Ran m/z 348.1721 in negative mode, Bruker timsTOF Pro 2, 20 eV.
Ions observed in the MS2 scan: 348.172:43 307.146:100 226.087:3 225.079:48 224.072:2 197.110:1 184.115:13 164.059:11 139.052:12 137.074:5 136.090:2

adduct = [M-H]-
neutral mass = 349.1790
precursor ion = C21H22N3O2-
formula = C21H23N3O2
rdbe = 12
name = N-(5-cyclopropyl-3-methyl-1,2-oxazol-4-yl)-3-phenyl-8-azabicyclo[3.2.1]oct-2-ene-8-carboxamide
smiles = Cc1noc(C2CC2)c1NC(=O)N1C2C=C(c3ccccc3)CC1CC2
